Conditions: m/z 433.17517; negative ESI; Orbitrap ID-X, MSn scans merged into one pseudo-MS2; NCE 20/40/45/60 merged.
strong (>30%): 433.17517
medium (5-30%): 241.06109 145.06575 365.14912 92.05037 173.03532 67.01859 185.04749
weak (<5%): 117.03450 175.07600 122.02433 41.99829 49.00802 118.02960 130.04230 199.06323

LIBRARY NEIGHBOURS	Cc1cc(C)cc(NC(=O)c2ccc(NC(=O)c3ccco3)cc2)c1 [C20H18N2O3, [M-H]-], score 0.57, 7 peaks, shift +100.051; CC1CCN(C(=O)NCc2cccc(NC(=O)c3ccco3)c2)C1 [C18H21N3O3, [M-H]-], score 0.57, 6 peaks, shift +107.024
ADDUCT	[M-H]-
FORMULA	C25H26N2O5
FRAGMENTS	365.14912 C21H21N2O4-; 241.06109 C13H9N2O3-; 145.06575 C10H9O-
DIAGNOSTIC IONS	41.99829 = cyanate
NAME	JW 55
SMILES	COc1ccc(C2(CNC(=O)c3ccc(NC(=O)c4ccco4)cc3)CCOCC2)cc1
